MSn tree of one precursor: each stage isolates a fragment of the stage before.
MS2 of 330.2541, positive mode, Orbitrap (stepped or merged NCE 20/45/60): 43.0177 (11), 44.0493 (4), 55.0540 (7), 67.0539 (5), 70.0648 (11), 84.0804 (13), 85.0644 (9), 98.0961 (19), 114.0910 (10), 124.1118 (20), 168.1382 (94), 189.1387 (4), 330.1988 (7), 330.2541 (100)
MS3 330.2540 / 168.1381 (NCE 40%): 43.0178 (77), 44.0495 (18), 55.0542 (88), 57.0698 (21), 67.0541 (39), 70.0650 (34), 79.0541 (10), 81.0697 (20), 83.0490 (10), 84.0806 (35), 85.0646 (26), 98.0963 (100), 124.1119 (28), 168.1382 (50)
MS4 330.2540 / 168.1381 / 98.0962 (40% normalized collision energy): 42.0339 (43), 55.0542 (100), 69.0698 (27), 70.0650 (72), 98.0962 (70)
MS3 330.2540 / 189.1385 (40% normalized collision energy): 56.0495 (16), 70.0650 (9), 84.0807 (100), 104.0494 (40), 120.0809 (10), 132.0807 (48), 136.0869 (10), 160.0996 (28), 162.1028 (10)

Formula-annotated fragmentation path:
C20H32N3O+, minus C10H14N2 gives C10H18NO+, minus C4H6O gives C6H12N+
C20H32N3O+, minus C8H15NO gives C12H17N2+
- Ion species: [M+H]+
- Identify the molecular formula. C20H31N3O
- Enter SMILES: c1ccc(N2CCN(C3CCN(CC4CCCO4)CC3)CC2)cc1
